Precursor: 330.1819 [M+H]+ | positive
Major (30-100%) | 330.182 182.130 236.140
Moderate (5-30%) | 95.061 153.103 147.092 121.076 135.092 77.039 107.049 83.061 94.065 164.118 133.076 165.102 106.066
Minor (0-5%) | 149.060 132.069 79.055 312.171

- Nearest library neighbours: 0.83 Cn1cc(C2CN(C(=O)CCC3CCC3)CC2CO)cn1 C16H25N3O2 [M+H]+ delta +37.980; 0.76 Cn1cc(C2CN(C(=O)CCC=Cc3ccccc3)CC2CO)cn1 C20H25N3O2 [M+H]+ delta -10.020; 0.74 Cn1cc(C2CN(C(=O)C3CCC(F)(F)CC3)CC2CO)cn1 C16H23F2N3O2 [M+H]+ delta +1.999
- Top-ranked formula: C18H23N3O3
- How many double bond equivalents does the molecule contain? 9
- What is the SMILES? Cn1cc(C2CN(C(=O)CCOc3ccccc3)CC2CO)cn1
- Title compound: 1-[(3S,4R)-3-(hydroxymethyl)-4-(1-methyl-1H-pyrazol-4-yl)pyrrolidin-1-yl]-3-phenoxypropan-1-one
- Instrument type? Bruker timsTOF Pro 2
- Collision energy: stepped 20/40/60 eV
- Collision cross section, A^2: 186.3
